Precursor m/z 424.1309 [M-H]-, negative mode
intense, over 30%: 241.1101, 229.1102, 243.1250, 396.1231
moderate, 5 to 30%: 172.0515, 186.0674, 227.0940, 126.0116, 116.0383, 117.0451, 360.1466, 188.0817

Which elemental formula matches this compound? C20H20ClN7O2. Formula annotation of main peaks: 229.1102 C12H13N4O-; 227.0940 C12H11N4O-; 188.0817 C10H10N3O-; 186.0674 C10H8N3O-; 126.0116 C6H5ClN-; 117.0451 C7H5N2-; 116.0383 C7H4N2-. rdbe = 14. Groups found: amide, tertiary amine, benzene ring, piperazine, aryl chloride. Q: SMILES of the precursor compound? O=C(CN1CCN(C(=O)c2cccc(-n3cnnn3)c2)CC1)Nc1ccccc1Cl. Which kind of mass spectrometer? Bruker timsTOF Pro 2. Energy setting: 40 eV. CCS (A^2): 195.5.
